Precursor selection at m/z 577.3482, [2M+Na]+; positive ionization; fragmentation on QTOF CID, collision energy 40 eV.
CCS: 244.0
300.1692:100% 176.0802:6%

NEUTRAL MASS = 277.1790
FORMULA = C15H23N3O2
PRECURSOR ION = C30H46N6NaO4+
GROUPS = amide, pyrazole
SMILES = CC(C)n1ccc(C(=O)NC2(C3CC3)CCOCC2)n1
NAME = N-(4-cyclopropyloxan-4-yl)-1-(propan-2-yl)-1H-pyrazole-3-carboxamide
